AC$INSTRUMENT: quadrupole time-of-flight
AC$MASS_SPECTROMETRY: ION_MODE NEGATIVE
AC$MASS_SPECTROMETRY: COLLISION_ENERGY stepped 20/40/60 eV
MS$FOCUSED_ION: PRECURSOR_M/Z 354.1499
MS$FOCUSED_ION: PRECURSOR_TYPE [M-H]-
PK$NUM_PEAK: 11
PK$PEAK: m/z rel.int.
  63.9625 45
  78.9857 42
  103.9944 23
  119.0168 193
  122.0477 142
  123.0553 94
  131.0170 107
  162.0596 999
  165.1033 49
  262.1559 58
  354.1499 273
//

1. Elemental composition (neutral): C16H25N3O4S
2. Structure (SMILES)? Cc1cnc(OC(C)C)c(NC(=O)CC2CS(=O)(=O)CCN2C)c1
